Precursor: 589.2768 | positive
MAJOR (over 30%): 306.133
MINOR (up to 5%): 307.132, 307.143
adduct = [2M+Na]+
formula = C15H17N5O
fragments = 306.133 C15H17N5NaO+
instrument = Bruker timsTOF Pro 2
collision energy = 20/40/60 eV combined
ccs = 264.4
